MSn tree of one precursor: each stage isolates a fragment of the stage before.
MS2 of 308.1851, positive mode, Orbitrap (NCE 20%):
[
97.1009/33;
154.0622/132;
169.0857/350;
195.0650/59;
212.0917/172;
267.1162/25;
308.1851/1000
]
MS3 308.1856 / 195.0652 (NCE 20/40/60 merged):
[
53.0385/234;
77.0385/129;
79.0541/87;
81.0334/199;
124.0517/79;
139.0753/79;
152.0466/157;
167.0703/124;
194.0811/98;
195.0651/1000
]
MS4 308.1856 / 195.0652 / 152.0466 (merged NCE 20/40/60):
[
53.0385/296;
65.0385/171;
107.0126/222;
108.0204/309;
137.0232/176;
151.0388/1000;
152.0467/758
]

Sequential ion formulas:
C17H26NO4+, minus C7H15N gives C10H11O4+, minus C2H3O gives C8H8O3+
Which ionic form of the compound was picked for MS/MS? [M+H]+. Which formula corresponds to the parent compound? C17H25NO4. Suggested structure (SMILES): COc1cc(C(=O)NC2CCC(C)CC2)cc(OC)c1OC.
